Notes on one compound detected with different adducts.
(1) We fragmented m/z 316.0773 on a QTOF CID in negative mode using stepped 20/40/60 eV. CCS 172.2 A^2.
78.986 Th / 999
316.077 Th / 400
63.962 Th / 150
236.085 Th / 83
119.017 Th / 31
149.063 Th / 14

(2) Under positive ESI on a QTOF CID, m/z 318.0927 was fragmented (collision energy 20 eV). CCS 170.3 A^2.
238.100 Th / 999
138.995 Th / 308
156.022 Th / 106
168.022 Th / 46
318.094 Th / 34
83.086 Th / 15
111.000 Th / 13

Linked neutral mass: 317.0846 from 316.0773 as [M-H]-, 317.0854 from 318.0927 as [M+H]+
Question: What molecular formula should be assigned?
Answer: C14H20ClNO3S
Question: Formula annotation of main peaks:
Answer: from the [M+H]+ precursor, 238.100 C13H17ClNO+, 168.022 C8H7ClNO+, 156.022 C7H7ClNO+, 138.995 C7H4ClO+
Question: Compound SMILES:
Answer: c1ccc(C(=O)NCC(CC)(CC)S(C)(=O)=O)cc1Cl
